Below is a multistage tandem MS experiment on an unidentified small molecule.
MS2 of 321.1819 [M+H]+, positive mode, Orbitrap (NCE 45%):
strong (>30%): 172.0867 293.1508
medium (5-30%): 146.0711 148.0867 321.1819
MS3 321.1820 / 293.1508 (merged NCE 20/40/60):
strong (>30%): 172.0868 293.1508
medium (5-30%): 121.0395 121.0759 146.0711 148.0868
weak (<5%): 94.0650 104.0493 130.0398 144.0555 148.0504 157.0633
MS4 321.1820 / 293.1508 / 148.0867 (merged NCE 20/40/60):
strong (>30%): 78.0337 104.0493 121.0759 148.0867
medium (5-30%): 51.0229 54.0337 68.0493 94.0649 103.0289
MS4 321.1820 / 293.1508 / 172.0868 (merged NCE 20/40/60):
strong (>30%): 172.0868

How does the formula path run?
C18H21N6+, minus C2H4 gives C16H17N6+, minus C8H7N3 gives C8H10N3+
C18H21N6+, minus C2H4 gives C16H17N6+, minus C6H7N3 gives C10H10N3+
Molecular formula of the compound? C18H20N6
Which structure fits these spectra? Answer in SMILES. N#Cc1cccc(N2CCN(c3cc(C4CCC4)ncn3)CC2)n1
